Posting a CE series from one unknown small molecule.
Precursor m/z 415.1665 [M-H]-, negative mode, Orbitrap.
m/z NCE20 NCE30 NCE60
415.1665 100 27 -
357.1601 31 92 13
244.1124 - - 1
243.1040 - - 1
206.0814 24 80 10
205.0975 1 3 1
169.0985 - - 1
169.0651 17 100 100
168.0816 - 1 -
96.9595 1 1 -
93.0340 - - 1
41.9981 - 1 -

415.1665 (C25H23N2O4-) is most intense at low collision energy but is overtaken by 169.0651 (C12H9O-) at high collision energy.
{"fragments": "357.1601 C23H21N2O2-; 169.0651 C12H9O-", "formula": "C25H24N2O4", "smiles": "O=C(COc1ccc(-c2ccccc2)cc1)Nc1ccc(C(=O)N2CCOCC2)cc1"}
